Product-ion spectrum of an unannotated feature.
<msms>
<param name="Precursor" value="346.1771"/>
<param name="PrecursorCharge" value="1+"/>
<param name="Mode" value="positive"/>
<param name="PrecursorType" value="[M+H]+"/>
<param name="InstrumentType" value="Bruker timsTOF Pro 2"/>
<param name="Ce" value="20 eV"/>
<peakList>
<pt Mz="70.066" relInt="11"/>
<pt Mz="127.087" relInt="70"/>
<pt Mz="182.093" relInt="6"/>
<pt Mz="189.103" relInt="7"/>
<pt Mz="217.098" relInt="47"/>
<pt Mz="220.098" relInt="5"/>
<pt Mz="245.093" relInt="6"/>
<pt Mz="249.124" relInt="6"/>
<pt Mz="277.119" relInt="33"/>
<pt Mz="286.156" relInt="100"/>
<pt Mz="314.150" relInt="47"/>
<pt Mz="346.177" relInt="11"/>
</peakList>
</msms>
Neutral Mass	345.1689
Precursor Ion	C18H24N3O4+
Fragments	314.150 C17H20N3O3+, 286.156 C16H20N3O2+, 277.119 C14H17N2O4+, 249.124 C13H17N2O3+, 217.098 C12H13N2O2+, 189.103 C11H13N2O+, 127.087 C6H11N2O+, 70.066 C4H8N+
Neutral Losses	CH4O (methanol) to 314.150
Formula	C18H23N3O4
Rdbe	9
Groups	ester, lactam, methoxy, urea, benzene ring
Smiles	COC(=O)C(C)(CNC(=O)N1CC(=O)N(C2CC2)C1)c1ccccc1
